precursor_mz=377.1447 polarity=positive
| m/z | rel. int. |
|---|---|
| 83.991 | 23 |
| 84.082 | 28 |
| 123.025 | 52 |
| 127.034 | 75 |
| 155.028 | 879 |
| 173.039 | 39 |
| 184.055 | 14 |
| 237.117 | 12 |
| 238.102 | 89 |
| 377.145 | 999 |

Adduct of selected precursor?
[M+H]+
Formula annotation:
C18H21FN4O2S
Write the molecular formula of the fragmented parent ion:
C18H22FN4O2S+
How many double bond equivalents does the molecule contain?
10
Structure, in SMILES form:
CCNc1nc(C(=O)N2CCC(NC(=O)c3ccccc3F)CC2)cs1
MS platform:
Bruker timsTOF Pro 2
Collision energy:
stepped 20/40/60 eV
CCS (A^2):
185.2
